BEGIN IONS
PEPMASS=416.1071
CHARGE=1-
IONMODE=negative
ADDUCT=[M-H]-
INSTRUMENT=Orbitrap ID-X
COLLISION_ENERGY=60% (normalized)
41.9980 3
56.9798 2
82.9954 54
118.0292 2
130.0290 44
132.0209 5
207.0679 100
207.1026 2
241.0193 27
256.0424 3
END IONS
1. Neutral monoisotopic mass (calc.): 417.1147
2. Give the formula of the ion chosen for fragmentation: C23H18N3O3S-
3. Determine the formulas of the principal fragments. 82.9954 C4H3S-
4. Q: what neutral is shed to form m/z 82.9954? C19H15N3O3
5. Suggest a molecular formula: C23H19N3O3S
6. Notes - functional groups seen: amide; methoxy; benzene ring; thiophene
7. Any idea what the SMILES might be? N(C(=O)c1cccs1)c1c(-c2ccc(OC)cc2)c(=O)c(C)nn1-c1ccccc1
